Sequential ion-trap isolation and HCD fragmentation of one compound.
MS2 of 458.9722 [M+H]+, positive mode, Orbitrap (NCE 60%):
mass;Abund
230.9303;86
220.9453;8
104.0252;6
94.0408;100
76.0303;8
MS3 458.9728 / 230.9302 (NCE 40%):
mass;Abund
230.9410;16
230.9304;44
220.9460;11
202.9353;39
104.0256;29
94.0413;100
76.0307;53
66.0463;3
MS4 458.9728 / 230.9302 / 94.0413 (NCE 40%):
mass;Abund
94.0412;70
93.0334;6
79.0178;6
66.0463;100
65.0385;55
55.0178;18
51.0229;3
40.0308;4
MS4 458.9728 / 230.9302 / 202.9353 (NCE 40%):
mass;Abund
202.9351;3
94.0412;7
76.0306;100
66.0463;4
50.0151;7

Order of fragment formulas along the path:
C20H12IO5+, minus C13H8O4 gives C7H4IO+, minus CO gives C6H4I+
1. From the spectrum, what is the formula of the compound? C20H11IO5
2. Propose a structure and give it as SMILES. O=C(Oc1c(-c2ccco2)oc2ccccc2c1=O)c1ccccc1I
